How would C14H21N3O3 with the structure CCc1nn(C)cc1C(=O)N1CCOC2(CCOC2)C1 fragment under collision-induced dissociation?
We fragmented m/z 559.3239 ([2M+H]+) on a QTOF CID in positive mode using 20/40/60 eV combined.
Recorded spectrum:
m/z (Th): 83.050 126.093 137.071 280.166
Intensity: 2.8 3.0 35.8 100.0
Collision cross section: 221.9
